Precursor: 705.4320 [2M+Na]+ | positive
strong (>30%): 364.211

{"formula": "C19H27N5O", "instrument": "Bruker timsTOF Pro 2", "collision_energy": "20 eV", "ccs": "272.0"}
